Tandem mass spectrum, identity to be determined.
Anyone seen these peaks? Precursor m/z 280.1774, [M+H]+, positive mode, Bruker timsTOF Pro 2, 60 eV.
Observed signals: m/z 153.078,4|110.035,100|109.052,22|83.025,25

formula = C13H21N5O2
smiles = CC(C)CN1CCN(C(=O)c2cnn(C)n2)C(C)C1=O
